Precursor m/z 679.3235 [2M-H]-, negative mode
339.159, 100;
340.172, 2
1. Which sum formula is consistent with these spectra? C17H20N6O2
2. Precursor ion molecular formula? C34H39N12O4-
3. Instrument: Bruker timsTOF Pro 2
4. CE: 20 eV
5. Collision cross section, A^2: 251.0
